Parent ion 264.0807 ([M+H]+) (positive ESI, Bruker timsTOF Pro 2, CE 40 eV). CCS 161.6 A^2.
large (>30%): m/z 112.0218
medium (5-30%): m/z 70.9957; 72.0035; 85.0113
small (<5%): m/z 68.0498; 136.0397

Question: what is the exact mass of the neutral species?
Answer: 263.0728
Question: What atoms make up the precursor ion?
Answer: C12H14N3O2S+
Question: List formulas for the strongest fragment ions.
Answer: 112.0218 C5H6NS+; 68.0498 C4H6N+
Question: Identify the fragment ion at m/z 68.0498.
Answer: C4H6N+
Question: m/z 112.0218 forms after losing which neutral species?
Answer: C7H8N2O2
Question: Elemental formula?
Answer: C12H13N3O2S
Question: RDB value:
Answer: 8
Question: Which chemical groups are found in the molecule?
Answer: amide; thiazole
Question: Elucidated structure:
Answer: Cc1csc(CNC(=O)c2cc(C3CC3)on2)n1
